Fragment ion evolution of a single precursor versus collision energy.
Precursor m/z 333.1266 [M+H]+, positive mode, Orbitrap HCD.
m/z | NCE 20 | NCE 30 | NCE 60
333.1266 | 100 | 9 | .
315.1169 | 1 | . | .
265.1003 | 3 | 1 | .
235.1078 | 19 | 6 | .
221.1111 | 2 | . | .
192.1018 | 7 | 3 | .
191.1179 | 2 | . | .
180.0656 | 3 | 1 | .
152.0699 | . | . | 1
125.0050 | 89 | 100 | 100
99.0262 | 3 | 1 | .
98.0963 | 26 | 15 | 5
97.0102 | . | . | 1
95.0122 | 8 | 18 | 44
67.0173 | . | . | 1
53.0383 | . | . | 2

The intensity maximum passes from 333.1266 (C17H21N2O3S+) at low energy to 125.0050 (C6H5OS+) at high energy.
Q: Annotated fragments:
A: 235.1078 C12H15N2O3+, 125.0050 C6H5OS+, 98.0963 C6H12N+, 95.0122 C5H3O2+
Q: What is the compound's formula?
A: C17H20N2O3S
Q: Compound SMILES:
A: Cc1csc(C(=O)NCC2CCN(C(=O)c3ccoc3)CC2)c1
